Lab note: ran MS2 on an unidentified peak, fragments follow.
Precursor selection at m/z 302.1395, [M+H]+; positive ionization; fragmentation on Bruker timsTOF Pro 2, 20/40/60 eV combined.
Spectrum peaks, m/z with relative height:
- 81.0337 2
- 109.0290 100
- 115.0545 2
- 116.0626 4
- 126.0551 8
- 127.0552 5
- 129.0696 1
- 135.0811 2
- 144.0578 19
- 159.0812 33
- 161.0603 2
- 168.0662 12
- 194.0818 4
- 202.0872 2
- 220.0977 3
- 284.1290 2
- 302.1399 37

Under [M+H]+, neutral M equals 302.1395 - 1.0073 = 301.1322 Da.
Exam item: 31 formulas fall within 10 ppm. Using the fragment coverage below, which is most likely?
C17H19NO4 +2.7 ppm, 99%
C12H20ClN5O2 +5.5 ppm, 77%
C11H20N5O3P +6.1 ppm, 99%
C10H16FN7O3 +7.8 ppm, 96%
C12H17F2N5O2 -9.3 ppm, 86%
Coverage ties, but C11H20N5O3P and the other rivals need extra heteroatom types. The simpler C17H19NO4 is right (+2.7 ppm; RDBE 9).
Reading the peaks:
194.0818 C10H12NO3+, loss of C7H8O
168.0662 C8H10NO3+, loss of C9H10O
159.0812 C11H11O+, loss of C6H9NO3
144.0578 C10H8O+, loss of C7H12NO3
127.0552 C10H7+, loss of C7H13NO4
126.0551 C6H8NO2+, loss of C11H12O2
116.0626 C9H8+, loss of C8H12NO4
109.0290 C6H5O2+, loss of C11H15NO2
Parts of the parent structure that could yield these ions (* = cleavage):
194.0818 *C1CC(O)CN1C(=O)c1occc1C
168.0662 *C(O)CN(*)C(=O)c1occc1C
126.0551 *N(*)C(=O)c1occc1C
109.0290 *C(=O)c1occc1C
Verdict: COc1cccc(C2CC(O)CN2C(=O)c2occc2C)c1 (formula C17H19NO4).
Why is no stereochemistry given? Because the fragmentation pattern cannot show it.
